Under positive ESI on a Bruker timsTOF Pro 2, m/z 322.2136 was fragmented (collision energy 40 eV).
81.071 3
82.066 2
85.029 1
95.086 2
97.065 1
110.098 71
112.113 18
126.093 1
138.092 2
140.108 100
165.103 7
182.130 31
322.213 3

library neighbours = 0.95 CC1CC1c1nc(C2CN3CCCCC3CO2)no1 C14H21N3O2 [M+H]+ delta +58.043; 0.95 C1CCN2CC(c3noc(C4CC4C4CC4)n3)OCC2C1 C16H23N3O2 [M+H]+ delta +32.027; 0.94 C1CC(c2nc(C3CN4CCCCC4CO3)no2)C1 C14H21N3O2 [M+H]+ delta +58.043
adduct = [M+H]+
formula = C17H27N3O3
fragments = 182.130 C9H16N3O+; 140.108 C8H14NO+; 110.098 C7H12N+
groups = tertiary amine, piperidine, morpholine
smiles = o1nc(C2CN3CCCCC3CO2)nc1CCC1CCCCO1
